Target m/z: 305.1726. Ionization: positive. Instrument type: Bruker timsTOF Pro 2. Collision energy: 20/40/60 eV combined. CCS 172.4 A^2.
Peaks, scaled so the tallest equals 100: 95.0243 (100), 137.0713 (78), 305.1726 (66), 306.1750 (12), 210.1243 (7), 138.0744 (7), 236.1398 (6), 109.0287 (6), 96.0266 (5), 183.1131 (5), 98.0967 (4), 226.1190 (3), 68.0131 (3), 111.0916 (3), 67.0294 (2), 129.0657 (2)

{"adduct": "[M+H]+", "precursor_ion": "C14H21N6O2+", "formula": "C14H20N6O2", "rdbe": "8", "smiles": "COC1CC(c2ncn[nH]2)N(C(=O)c2cn(C(C)C)cn2)C1"}
